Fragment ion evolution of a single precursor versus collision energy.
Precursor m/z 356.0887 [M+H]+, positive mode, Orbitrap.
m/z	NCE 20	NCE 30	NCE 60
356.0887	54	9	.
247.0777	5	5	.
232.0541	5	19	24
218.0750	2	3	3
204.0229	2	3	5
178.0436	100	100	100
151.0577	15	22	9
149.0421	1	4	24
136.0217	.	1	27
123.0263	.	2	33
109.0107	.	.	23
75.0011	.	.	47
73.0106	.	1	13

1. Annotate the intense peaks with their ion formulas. 232.0541 C11H10N3OS+, 178.0436 C8H8N3S+, 151.0577 C9H11S+, 149.0421 C9H9S+, 136.0217 C7H6NS+, 123.0263 C7H7S+, 109.0107 C6H5S+, 73.0106 C3H5S+
2. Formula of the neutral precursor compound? C18H17N3OS2
3. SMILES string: n1nc(-c2ccccc2)sc1NC(=O)C(CC)Sc1ccccc1
